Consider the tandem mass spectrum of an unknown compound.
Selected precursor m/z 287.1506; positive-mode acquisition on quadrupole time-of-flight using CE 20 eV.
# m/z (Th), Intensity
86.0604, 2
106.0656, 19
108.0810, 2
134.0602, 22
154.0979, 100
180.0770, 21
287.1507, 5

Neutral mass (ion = [M+H]+): 287.1506 - 1.0073 = 286.1433 Da.
Of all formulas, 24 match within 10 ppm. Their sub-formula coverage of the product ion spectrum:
C7H20ClFN8O +0.2 ppm, 27%
C15H18N4O2 +1.2 ppm, 100%
C12H19FN4O3 -2.8 ppm, 100%
C13H23N2O3P -4.6 ppm, 27%
C8H15FN10O +6.6 ppm, 87%
Candidate C15H18N4O2 preferred (+1.2 ppm, RDBE 9); candidates such as C12H19FN4O3 achieve the same coverage only with more heteroatom kinds.
Sub-formulas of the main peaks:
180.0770 C8H10N3O2+, loss of C7H9N
154.0979 C7H12N3O+, loss of C8H7NO
134.0602 C8H8NO+, loss of C7H11N3O
106.0656 C7H8N+, loss of C8H11N3O2
Interpreted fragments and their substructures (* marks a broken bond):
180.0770 *C(=O)NC1CC(O)C1n1cccn1
154.0979 *NC1CC(O)C1n1cccn1
134.0602 *C(=O)c1[nH]ccc1C1CC1
106.0656 *c1[nH]ccc1C1CC1
Correct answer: O=C(NC1CC(O)C1n1cccn1)c1[nH]ccc1C1CC1 with formula C15H18N4O2
